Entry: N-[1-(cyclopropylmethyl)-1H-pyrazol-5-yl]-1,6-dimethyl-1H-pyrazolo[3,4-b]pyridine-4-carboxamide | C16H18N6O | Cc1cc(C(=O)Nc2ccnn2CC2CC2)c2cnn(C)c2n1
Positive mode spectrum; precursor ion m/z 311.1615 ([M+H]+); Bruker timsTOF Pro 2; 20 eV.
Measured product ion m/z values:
abundant (30-100%): [257.115 [C12H13N6O+]; 269.115 [C13H13N6O+]; 311.162 [C16H19N6O+]]
less abundant (5-30%): [174.067 [C9H8N3O+]; 228.114; 239.105 [C12H11N6+]; 293.152 [C16H17N6+]]
CCS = 181.1
